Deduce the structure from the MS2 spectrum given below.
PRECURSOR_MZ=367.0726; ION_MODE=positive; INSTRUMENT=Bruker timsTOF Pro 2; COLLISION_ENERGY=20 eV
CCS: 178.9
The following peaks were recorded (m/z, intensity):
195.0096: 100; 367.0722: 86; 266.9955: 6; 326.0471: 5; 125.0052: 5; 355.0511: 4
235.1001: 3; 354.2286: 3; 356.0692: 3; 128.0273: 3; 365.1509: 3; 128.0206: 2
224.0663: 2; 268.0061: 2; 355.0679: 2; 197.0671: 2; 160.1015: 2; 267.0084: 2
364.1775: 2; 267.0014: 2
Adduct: [M+Na]+
Formula: C17H16N2O4S
Name: 2-methoxy-N-(3-methyl-5-phenyl-1,2-oxazol-4-yl)benzene-1-sulfonamide
Smiles: COc1ccccc1S(=O)(=O)Nc1c(C)noc1-c1ccccc1
